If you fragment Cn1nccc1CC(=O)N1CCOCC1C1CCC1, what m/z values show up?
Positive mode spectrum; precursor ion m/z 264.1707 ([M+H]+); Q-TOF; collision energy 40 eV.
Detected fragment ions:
- S >30%: 95.0611 / 123.0558
- M 5-30%: 70.0296 / 79.0551 / 81.0707 / 166.0980 / 236.1402
- W <5%: 114.0919 / 122.0722 / 264.1711
CCS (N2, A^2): 166.9
